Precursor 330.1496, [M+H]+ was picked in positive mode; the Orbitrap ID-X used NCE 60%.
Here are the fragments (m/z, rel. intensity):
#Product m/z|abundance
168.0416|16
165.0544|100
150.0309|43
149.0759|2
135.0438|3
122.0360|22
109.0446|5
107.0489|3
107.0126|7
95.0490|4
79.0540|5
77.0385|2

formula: C19H20FNO3
smiles: c1ccc(OC)c(C(=O)N2CCC(c3cccc(F)c3)C2)c1OC
